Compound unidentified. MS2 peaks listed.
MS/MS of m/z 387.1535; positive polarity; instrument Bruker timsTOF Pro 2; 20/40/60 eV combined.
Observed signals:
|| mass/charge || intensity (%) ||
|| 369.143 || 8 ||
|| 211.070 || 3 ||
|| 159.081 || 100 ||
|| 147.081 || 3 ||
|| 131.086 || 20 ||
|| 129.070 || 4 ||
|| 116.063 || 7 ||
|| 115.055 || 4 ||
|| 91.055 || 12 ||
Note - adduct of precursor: [M+H]+. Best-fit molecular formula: C18H21F3N2O4. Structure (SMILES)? c1ccc(C)cc1CC(CNC(=O)C1CC(=O)N(CC(F)(F)F)C1)C(=O)O.
